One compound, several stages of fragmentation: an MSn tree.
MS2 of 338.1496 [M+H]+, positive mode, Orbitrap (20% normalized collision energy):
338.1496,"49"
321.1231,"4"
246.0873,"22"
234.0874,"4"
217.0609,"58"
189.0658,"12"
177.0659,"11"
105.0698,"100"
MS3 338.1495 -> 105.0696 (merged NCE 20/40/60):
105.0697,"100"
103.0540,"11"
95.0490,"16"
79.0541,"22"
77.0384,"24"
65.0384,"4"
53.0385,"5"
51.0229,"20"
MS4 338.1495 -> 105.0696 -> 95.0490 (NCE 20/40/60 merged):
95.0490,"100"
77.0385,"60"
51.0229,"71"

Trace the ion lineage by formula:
C19H20N3O3+ -(C11H11N3O3)-> C8H9+
Which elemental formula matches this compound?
C19H19N3O3
Deduced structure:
Cc1ccc(CNC(=O)COc2cc(=O)n3cccc(C)c3n2)cc1
